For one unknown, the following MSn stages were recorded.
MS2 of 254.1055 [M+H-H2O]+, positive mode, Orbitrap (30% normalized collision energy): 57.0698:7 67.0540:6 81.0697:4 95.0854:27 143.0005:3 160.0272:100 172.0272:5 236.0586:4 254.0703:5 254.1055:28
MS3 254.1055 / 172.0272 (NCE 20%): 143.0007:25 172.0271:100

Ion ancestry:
C12H17ClN3O+, minus C6H10 gives C6H7ClN3O+
1. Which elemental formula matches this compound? C12H18ClN3O2
2. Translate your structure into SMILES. COc1ncc(Cl)c(NCC2(O)CCCCC2)n1
